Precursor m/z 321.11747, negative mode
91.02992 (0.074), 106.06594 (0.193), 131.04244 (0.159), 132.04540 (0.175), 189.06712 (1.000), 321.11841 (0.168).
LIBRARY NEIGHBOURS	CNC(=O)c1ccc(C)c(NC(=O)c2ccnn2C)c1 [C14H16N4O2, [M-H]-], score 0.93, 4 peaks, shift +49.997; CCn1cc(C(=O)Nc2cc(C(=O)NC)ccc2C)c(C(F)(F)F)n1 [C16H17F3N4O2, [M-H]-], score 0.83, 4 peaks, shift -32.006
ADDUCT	[M-H]-
NEUTRAL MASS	322.1241
FORMULA	C15H16F2N4O2
FRAGMENTS	189.06712 C10H9N2O2-, 132.04540 C8H6NO-, 131.04244 C5H5F2N2-, 106.06594 C7H8N-, 91.02992 C5H3N2-
SMILES	O=C(Nc1cc(C(=O)NC)ccc1C)c1cn(C)nc1C(F)F
INSTRUMENT	Orbitrap ID-X
COLLISION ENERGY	30% (normalized)
